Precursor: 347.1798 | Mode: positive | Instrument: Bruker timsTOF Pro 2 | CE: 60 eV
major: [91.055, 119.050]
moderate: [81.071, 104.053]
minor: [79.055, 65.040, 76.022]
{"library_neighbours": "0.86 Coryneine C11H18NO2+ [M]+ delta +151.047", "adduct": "[M+H]+", "formula": "C19H26N2O2S", "fragments": "119.050 C8H7O+; 104.053 C4H10NS+; 91.055 C7H7+; 81.071 C6H9+", "smiles": "Cc1cccc(C(=O)NC2CCC(C(=O)N3CCSCC3)CC2)c1"}
